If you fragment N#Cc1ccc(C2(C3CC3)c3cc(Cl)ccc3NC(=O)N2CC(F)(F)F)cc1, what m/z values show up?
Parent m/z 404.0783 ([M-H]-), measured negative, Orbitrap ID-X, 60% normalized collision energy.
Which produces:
Abundant [>30%]: 102.0345, 251.0375. Less abundant [5-30%]: 41.9981, 58.0094, 151.9905, 177.0455, 213.0222, 274.0177.
